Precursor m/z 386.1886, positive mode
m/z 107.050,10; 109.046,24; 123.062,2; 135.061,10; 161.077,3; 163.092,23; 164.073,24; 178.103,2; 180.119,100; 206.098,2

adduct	[M+H]+
neutral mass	385.1802
formula	C21H24FN3O3
fragments	180.119 C11H15FN+; 163.092 C11H12F+; 109.046 C7H6F+
diagnostic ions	109.046 = fluorobenzyl
smiles	NC(=O)COc1cccc(CNC(=O)N2CCC(Cc3ccc(F)cc3)C2)c1
instrument	Bruker timsTOF Pro 2
collision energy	40 eV
ccs	186.9
